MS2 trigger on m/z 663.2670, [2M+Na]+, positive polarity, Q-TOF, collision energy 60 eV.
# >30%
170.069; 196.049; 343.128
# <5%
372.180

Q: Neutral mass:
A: 320.1386
Q: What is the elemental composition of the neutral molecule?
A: C17H16N6O
Q: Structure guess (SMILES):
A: O=C(NCc1cn2ccccc2n1)NCc1cn2ccccc2n1
